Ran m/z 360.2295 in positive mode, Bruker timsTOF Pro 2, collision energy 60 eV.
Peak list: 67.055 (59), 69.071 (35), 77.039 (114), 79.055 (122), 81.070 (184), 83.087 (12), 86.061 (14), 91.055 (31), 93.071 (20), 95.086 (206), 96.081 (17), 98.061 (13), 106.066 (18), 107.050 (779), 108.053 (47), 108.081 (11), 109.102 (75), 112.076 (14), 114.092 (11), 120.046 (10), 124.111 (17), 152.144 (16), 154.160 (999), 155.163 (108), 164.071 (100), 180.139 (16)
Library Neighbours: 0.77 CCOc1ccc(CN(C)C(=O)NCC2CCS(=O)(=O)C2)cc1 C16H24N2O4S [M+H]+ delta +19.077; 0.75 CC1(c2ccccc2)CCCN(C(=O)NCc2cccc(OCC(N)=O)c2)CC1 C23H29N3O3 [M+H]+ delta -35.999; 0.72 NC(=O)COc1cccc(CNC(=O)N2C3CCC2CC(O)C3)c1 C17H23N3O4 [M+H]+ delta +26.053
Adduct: [M+H]+
Formula: C20H29N3O3
Smiles: C1CN(C(=O)NCc2cccc(OCC(N)=O)c2)CCC1C1CCCC1
Name: N-{[3-(carbamoylmethoxy)phenyl]methyl}-4-cyclopentylpiperidine-1-carboxamide
